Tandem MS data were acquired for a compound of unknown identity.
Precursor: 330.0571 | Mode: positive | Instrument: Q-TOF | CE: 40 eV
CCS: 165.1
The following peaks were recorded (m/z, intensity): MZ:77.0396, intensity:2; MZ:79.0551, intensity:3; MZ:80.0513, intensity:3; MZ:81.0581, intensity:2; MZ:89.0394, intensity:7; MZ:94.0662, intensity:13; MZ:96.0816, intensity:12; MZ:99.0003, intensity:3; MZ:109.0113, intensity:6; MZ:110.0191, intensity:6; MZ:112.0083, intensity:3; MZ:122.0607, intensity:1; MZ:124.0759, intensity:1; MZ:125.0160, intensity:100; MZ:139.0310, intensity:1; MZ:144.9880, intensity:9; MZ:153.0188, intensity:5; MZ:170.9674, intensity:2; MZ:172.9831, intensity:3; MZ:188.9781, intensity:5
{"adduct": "[M+H]+", "formula": "C14H16ClNO4S", "name": "rac-(1R,4S,5S)-2-(4-chloro-2-methylbenzenesulfonyl)-5-methyl-2-azabicyclo[2.1.1]hexane-1-carboxylic acid", "smiles": "Cc1cc(Cl)ccc1S(=O)(=O)N1CC2CC1(C(=O)O)C2C"}
